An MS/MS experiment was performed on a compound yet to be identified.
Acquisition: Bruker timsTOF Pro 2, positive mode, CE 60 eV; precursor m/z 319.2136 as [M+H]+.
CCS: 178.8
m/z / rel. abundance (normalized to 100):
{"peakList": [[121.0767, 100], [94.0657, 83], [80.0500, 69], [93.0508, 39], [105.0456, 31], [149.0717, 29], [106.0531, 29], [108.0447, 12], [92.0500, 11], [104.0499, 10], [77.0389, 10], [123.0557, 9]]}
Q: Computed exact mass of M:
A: 318.2056
Q: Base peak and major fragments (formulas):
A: 149.0717 C8H9N2O+; 121.0767 C7H9N2+; 105.0456 C6H5N2+; 94.0657 C6H8N+; 80.0500 C5H6N+
Q: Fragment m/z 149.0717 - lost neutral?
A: C9H18N2O
Q: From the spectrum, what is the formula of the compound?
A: C17H26N4O2
Q: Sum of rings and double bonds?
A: 7
Q: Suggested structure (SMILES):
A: CC1C(N2CCOCC2)CCN1C(=O)c1cn(C)nc1C1CC1
